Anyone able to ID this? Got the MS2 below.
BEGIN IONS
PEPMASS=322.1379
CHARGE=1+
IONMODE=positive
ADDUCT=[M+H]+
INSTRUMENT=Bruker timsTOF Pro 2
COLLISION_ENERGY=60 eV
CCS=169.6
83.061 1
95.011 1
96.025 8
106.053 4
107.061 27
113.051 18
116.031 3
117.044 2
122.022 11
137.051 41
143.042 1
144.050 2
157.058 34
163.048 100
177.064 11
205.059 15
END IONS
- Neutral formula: C13H18F3N3O3
- Enter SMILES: O=C(CC(c1nccn1C)C(F)(F)F)NC(CCC)C(=O)O
